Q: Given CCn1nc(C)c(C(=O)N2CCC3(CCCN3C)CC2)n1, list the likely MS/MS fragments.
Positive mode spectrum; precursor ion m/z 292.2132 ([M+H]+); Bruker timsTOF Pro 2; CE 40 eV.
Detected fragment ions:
**LARGE (above 30% of base peak)** 138.0667 [C6H8N3O+]
**MEDIUM (5-30%)** 79.0546 [C6H7+]; 110.0354 [C4H4N3O+]
**SMALL (below 5%)** 91.0547 [C7H7+]; 138.1285 [C9H16N+]; 167.0934 [C7H11N4O+]
Ion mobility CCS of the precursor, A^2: 168.1
